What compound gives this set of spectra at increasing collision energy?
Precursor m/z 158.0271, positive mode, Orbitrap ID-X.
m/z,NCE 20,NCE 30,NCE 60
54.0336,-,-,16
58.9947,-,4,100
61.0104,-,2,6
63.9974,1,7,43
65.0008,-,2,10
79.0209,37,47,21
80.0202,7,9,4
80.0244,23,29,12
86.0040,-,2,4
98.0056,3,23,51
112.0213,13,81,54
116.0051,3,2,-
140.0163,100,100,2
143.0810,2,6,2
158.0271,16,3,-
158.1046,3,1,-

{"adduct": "[M+H]+", "fragments": "140.0163 C6H6NOS+; 112.0213 C5H6NS+; 98.0056 C4H4NS+", "formula": "C6H7NO2S", "smiles": "O=C(O)CCc1nccs1", "name": "3-(2-Thiazolyl)propionic acid"}
